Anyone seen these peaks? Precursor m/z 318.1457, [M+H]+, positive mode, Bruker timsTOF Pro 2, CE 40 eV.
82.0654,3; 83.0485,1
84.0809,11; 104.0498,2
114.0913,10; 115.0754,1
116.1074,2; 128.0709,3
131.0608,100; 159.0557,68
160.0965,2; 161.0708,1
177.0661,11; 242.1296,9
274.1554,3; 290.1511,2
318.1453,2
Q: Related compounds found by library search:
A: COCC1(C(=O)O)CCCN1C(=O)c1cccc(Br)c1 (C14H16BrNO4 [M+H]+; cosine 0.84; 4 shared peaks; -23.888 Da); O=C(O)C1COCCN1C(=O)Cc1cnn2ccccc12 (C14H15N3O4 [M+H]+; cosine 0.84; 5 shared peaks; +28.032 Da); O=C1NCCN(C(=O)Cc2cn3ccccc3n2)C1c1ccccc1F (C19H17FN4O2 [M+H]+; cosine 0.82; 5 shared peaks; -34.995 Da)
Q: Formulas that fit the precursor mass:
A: C16H19N3O4 (+2.7 ppm), C14H24FN3S2 (-3.6 ppm), C13H23ClF3NO2 (+4.7 ppm), C16H20ClN5 (-7.3 ppm); 41 CHNOPSFCl formulas within 10 ppm
Q: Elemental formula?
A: C16H19N3O4
Q: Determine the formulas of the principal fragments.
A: 242.1296 C14H16N3O+, 159.0557 C9H7N2O+, 131.0608 C8H7N2+, 114.0913 C6H12NO+, 84.0809 C5H10N+
Q: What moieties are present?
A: carboxylic acid; amide; methoxy; pyridine; pyrrolidine
Q: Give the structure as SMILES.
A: COCC1(C(=O)O)CCCN1C(=O)Cc1c[nH]c2ncccc12
